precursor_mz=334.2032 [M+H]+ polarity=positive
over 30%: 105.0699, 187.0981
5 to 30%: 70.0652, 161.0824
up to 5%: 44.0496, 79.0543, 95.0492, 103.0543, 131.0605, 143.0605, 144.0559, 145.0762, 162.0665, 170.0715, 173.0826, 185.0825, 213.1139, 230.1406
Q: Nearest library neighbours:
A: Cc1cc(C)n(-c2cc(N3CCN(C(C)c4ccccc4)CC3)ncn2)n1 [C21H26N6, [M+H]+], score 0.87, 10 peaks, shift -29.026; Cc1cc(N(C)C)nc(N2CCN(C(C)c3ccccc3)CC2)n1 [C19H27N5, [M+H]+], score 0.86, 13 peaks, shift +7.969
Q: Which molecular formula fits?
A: C20H23N5
Q: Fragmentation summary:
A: 230.1406 C12H16N5+; 213.1139 C12H13N4+; 187.0981 C10H11N4+; 144.0559 C8H6N3+; 105.0699 C8H9+; 103.0543 C8H7+; 79.0543 C6H7+; 70.0652 C4H8N+
Q: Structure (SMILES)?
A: CC(Nc1nc(N2CCNCC2)nc2ccccc12)c1ccccc1
Q: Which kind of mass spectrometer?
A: Orbitrap ID-X
Q: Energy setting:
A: NCE 60
